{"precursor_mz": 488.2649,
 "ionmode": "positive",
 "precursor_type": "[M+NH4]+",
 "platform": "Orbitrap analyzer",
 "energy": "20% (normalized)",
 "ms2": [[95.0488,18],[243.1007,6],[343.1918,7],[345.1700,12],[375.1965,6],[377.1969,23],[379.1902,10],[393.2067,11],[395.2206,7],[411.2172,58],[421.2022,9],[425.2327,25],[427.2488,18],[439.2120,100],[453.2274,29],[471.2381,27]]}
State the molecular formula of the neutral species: C27H34O7. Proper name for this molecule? Methyl angolensate. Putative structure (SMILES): C=C1C2CCC3(C)C(c4ccoc4)OC(=O)CC13OC1CC(=O)C(C)(C)C(CC(=O)OC)C12C. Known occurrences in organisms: Swietenia mahagoni, Khaya senegalensis, Entandrophragma angolense, Xylocarpus granatum, among others.
